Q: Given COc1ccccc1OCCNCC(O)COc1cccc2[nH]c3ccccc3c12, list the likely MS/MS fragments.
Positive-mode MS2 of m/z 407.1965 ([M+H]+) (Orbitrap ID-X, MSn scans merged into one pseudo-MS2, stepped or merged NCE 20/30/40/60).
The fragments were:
Mass, Int. [%], Annotation
56.0493, 47, C3H6N+
100.0755, 57, C5H10NO+
193.0884, 20, C14H11N+
194.0963, 62, C14H12N+
222.0912, 100, C15H12NO+
224.1279, 89, C12H18NO3+
283.1439, 28, C17H19N2O2+
407.1965, 62, C24H27N2O4+
